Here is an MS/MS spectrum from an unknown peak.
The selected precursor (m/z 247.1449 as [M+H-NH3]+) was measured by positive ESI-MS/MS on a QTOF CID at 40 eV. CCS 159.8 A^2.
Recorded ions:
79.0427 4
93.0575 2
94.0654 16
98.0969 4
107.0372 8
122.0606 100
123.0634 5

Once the [M+H-NH3]+ adduct is accounted for, M = 247.1449 + 16.0193 = 263.1642 Da.
Candidates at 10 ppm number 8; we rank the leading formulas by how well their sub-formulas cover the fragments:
C7H21N9S +0.4 ppm, 96%
C11H22FN3O3 -1.3 ppm, 96%
C14H21N3O2 +3.0 ppm, 96%
C9H22ClN7 +6.3 ppm, 96%
C7H18FN9O +8.9 ppm, 96%
C14H21N3O2 and C7H21N9S explain the fragments about equally well. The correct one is C14H21N3O2 (+3.0 ppm, RDBE 6).
Explained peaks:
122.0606 C7H8NO+, loss of C7H11NO
107.0372 C6H5NO+, loss of C8H14NO
98.0969 C6H12N+, loss of C8H7NO2
94.0654 C6H8N+, loss of C8H11NO2
79.0427 C5H5N+, loss of C9H14NO2
Putative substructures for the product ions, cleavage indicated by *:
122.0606 *C(=O)c1cc[nH]c1CC
107.0372 *Cc1[nH]ccc1C(*)=O
98.0969 *NC1(*)CCCCC1
94.0654 *c1cc[nH]c1CC
Assigned: N-(1-carbamoylcyclohexyl)-2-ethyl-1H-pyrrole-3-carboxamide / C14H21N3O2 / CCc1[nH]ccc1C(=O)NC1(C(N)=O)CCCCC1
